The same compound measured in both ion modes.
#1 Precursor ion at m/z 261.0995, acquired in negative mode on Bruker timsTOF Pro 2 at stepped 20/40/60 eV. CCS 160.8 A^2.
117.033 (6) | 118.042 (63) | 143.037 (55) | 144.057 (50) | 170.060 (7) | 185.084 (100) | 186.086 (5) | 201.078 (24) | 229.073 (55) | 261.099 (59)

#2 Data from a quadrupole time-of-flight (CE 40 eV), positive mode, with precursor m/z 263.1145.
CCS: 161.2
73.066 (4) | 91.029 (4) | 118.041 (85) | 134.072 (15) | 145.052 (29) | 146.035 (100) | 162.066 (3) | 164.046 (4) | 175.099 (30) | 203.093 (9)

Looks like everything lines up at 262.1068 from 261.0995 as [M-H]-, 262.1072 from 263.1145 as [M+H]+ neutral.
FORMULA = C12H14N4O3
FRAGMENTS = from the [M-H]- precursor, 229.073 C11H9N4O2-; 201.078 C10H9N4O-; 185.084 C10H9N4-; 143.037 C7H3N4-; 118.042 C6H4N3-
SMILES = COC(=O)C(C)(C)NC(=O)c1ccnc2[nH]cnc12
